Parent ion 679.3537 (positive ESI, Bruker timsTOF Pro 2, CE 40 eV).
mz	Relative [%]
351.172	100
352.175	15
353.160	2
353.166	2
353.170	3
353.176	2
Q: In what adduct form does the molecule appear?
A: [2M+Na]+
Q: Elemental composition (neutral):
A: C16H28N2O3S
